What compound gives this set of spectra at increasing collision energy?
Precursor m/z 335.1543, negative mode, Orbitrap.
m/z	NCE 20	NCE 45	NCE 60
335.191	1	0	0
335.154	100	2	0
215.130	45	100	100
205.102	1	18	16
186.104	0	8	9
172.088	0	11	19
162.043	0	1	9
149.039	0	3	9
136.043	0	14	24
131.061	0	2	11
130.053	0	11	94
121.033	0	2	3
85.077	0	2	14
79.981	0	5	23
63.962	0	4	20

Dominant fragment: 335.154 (C16H23N4O2S-) at low energy, 215.130 (C12H15N4-) at high energy.
Adduct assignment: [M-H]-. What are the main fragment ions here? 215.130 C12H15N4-; 205.102 C8H17N2O2S-; 172.088 C10H10N3-; 136.043 C4H10NO2S-; 131.061 C8H7N2-; 130.053 C8H6N2-; 85.077 C4H9N2-; 79.981 H2NO2S-. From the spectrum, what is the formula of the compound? C16H24N4O2S. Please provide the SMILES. CCCCS(=O)(=O)N1CCN(Cc2nc3ccccc3[nH]2)CC1.
